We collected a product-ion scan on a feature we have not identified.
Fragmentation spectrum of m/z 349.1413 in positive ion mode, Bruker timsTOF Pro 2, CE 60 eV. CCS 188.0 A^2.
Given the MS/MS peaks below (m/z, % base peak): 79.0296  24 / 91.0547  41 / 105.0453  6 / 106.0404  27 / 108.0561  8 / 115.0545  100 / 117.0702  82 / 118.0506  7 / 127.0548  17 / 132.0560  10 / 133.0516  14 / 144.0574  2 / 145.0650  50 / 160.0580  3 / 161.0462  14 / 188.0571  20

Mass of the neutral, [M+H]+ basis: 349.1413 - 1.0073 = 348.1340 Da
Elemental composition C18H16N6O2 (+1.6 ppm, RDBE 14), picked from 84 formulas within 10 ppm.
Assign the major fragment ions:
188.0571 C8H6N5O+, loss of C10H11NO
145.0650 C10H9O+, loss of C8H8N6O
127.0548 C10H7+, loss of C8H10N6O2
117.0702 C9H9+, loss of C9H8N6O2
115.0545 C9H7+, loss of C9H10N6O2
91.0547 C7H7+, loss of C11H10N6O2
79.0296 C4H3N2+, loss of C14H14N4O2
Record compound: 1-[(1S)-1-(1-benzofuran-2-yl)ethyl]-3-[1-(pyrimidin-2-yl)-1H-pyrazol-4-yl]urea [C18H16N6O2] CC(NC(=O)Nc1cnn(-c2ncccn2)c1)c1cc2ccccc2o1
